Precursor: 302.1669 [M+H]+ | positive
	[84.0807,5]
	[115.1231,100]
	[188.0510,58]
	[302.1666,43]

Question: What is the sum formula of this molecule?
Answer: C17H20FN3O
Question: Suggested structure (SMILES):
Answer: CNCC1CCN(C(=O)c2c[nH]cc2-c2ccc(F)cc2)C1
Question: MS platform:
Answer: Bruker timsTOF Pro 2
Question: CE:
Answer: 20 eV
Question: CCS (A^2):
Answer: 165.6
